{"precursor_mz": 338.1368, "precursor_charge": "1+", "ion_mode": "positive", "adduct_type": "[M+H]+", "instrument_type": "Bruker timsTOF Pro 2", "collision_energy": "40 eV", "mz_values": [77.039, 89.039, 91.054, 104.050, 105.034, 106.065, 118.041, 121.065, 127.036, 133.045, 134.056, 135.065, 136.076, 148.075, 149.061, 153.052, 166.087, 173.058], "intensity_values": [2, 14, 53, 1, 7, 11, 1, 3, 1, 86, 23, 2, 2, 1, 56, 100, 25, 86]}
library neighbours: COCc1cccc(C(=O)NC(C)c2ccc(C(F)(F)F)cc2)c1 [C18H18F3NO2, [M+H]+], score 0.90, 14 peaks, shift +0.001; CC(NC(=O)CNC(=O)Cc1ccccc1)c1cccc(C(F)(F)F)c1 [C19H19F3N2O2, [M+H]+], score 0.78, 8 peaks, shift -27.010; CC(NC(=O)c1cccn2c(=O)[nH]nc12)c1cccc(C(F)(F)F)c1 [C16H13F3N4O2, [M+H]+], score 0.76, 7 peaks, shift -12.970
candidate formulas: C13H21F6NS (-1.1 ppm), C18H18F3NO2 (+1.7 ppm), C12H23N3O6S (-3.7 ppm); 60 CHNOPSFCl formulas within 10 ppm
formula: C18H18F3NO2
fragments: 173.058 C9H8F3+; 149.061 C9H9O2+; 91.054 C7H7+
smiles: COCc1ccc(C(=O)NC(C)c2cccc(C(F)(F)F)c2)cc1
name: 4-(methoxymethyl)-N-{1-[3-(trifluoromethyl)phenyl]ethyl}benzamide
